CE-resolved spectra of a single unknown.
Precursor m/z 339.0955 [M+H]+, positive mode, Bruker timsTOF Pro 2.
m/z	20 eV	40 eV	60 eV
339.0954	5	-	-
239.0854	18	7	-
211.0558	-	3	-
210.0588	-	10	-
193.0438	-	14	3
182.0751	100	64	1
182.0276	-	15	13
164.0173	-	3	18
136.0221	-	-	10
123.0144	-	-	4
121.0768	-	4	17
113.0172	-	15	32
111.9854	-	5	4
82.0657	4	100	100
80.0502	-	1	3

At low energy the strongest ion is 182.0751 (C8H12N3S+), but at high energy 82.0657 (C5H8N+) outgrows it.
Composition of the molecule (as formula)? C14H18N4O2S2
Annotation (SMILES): CCOC(=O)c1csc(C2CCCN2Cc2nnc(C)s2)n1
Name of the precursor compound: ethyl 2-{1-[(5-methyl-1,3,4-thiadiazol-2-yl)methyl]pyrrolidin-2-yl}-1,3-thiazole-4-carboxylate
